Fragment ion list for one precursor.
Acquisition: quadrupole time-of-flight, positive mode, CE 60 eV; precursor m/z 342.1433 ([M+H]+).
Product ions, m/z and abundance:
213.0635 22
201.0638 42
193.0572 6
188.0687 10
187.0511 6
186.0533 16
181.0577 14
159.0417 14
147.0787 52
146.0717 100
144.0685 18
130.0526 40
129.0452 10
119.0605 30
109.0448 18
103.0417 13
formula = C16H18F3N3O2
smiles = FC(F)(F)Cc1ccc(NCc2noc(C3CCOCC3)n2)cc1
name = N-{[5-(oxan-4-yl)-1,2,4-oxadiazol-3-yl]methyl}-4-(2,2,2-trifluoroethyl)aniline
